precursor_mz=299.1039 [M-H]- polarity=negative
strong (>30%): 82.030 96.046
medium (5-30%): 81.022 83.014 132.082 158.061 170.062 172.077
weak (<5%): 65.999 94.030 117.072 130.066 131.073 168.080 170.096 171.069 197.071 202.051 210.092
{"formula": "C16H16N2O4", "fragments": "172.077 C11H10NO-; 170.062 C11H8NO-; 158.061 C10H8NO-; 132.082 C9H10N-; 96.046 C5H6NO-; 83.014 C4H3O2-; 82.030 C4H4NO-; 81.022 C4H3NO-", "smiles": "Cc1cc(CC(=O)Nc2ccc(C3CC3C(=O)O)cc2)no1", "name": "rac-(1R,2R)-2-{4-[2-(5-methyl-1,2-oxazol-3-yl)acetamido]phenyl}cyclopropane-1-carboxylic acid", "instrument": "Bruker timsTOF Pro 2", "collision_energy": "40 eV", "ccs": "172.7"}
